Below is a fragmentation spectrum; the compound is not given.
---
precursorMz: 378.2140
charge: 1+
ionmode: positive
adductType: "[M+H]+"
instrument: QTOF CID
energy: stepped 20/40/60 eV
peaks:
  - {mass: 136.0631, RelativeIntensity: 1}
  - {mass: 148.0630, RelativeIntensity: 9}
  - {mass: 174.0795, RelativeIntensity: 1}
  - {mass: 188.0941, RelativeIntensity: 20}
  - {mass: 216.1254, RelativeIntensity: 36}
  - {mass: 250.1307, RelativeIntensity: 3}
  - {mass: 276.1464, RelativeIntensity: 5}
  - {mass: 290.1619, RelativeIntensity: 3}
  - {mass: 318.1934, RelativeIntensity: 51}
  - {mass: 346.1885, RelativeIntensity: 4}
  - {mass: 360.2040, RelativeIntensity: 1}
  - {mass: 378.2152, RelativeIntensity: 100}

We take [M+H]+, so the intact neutral weighs 378.2140 - 1.0073 = 377.2067 Da.
Elemental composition C18H27N5O4 (+1.1 ppm, RDBE 8), picked from 39 formulas within 10 ppm.
Which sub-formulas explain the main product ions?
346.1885 C17H24N5O3+, loss of methanol (CH4O)
318.1934 C16H24N5O2+, loss of C2H4O2
276.1464 C13H18N5O2+, loss of C5H10O2
216.1254 C11H14N5+, loss of C7H14O4
188.0941 C9H10N5+, loss of C9H18O4
148.0630 C6H6N5+, loss of C12H22O4
The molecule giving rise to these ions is COC(=O)C1(C)CCCN(c2ncnc3c2ncn3CC(C)(CO)CO)C1 (C18H27N5O4).
Can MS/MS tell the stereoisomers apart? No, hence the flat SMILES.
